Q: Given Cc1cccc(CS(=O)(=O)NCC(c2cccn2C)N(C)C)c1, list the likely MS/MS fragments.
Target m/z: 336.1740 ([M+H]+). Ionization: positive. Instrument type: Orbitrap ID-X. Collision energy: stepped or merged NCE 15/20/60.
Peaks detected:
80.049; 10 (C5H6N+) | 94.065; 7 (C6H8N+) | 105.070; 100 (C8H9+) | 121.076; 17 (C7H9N2+) | 122.084; 46 (C7H10N2+) | 198.128; 5 | 227.155; 61 | 291.117; 72 (C15H19N2O2S+)
